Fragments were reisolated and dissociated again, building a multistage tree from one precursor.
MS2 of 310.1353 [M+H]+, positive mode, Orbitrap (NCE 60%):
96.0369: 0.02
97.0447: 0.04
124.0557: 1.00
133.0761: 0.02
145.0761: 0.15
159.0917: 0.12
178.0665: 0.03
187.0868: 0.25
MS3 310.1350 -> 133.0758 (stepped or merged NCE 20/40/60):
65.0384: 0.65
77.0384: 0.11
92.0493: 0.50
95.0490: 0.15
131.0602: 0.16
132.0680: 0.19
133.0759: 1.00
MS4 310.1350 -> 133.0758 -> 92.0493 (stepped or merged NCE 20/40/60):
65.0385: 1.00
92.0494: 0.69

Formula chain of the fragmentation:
C18H17FN3O+ -(C10H8FNO)-> C8H9N2+ -(C2H3N)-> C6H6N+
1. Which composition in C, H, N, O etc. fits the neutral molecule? C18H16FN3O
2. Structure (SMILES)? O=C1CC(c2nc3ccccc3n2C)CN1c1ccc(F)cc1
